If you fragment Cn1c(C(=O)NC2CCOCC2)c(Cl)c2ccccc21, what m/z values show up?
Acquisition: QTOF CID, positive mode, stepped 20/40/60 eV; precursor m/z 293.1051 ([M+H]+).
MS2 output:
High (30-100%) at m/z 192.022, 123.000.
Mid (5-30%) at m/z 164.027.
Low (0-5%) at m/z 293.107.
